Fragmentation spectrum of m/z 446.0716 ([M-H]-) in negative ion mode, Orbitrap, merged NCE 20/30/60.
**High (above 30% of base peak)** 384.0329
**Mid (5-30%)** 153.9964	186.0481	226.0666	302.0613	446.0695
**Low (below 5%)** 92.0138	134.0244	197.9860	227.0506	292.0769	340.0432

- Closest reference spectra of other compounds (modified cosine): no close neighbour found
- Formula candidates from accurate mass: C21H18FNO7S (+0.2 ppm), C13H21F3N5O3PS2 (+3.0 ppm), C19H24Cl2FN3S2 (+3.6 ppm), C14H22Cl2F2N5O3P (-3.7 ppm), C21H21NO6S2 (-4.8 ppm); 153 CHNOPSFCl formulas within 5 ppm
- What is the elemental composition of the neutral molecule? C21H18FNO7S
- m/z 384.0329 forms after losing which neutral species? C2H6O2
- Substructures: ester, phenol, alcohol, aniline nitrogen, sulfonamide, benzene ring, aryl fluoride
- Molecular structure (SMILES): c1(O)cc(NS(=O)(=O)c2cccc(-c3cc(F)ccc3O)c2)ccc1C(=O)OCCO
